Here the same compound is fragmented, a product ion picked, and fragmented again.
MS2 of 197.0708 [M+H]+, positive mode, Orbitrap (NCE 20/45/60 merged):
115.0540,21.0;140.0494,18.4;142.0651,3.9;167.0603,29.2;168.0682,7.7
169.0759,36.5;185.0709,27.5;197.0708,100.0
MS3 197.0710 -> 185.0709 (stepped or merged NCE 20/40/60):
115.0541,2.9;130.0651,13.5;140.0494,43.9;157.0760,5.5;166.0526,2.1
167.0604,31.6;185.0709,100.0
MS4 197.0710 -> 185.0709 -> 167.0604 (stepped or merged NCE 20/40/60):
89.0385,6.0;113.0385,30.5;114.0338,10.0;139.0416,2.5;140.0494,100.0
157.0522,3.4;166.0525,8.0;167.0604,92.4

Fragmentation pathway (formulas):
C12H9N2O+ -(C)-> C11H9N2O+ -(H2O)-> C11H7N2+
formula	C12H8N2O
smiles	O=Cc1nccc2c1[nH]c1ccccc12
name	9H-pyrido[3,4-b]indole-1-carbaldehyde
